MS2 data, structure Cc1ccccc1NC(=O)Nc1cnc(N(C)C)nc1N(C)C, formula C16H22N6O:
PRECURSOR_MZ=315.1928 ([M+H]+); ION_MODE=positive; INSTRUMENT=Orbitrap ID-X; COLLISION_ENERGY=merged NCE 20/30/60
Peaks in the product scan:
below 5%	57.0695 137.0817 [C6H9N4+] 138.0657 138.0896 [C6H10N4+] 139.0973 [C6H11N4+] 149.0593 151.0974 [C7H11N4+] 165.1005 [C7H11N5+] 167.1162 [C7H13N5+] 178.0721 [C7H8N5O+]
5-30%	164.0688 [C7H8N4O+] 180.1241 [C8H14N5+] 182.1398 [C8H16N5+] 193.0954 [C8H11N5O+]
above 30% of base peak	208.1191 [C9H14N5O+] 315.1932 [C16H23N6O+]
